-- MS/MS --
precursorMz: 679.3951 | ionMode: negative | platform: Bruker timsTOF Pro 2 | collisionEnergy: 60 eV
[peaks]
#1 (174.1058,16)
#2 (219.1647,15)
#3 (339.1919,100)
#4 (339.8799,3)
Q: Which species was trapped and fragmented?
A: [2M-H]-
Q: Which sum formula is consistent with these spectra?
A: C18H24N6O
Q: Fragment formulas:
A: 339.1919 C18H23N6O-
Q: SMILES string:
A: Cc1ccc(C(=O)N2CC(c3nc(C(C)C)n[nH]3)C(C3CC3)C2)nn1
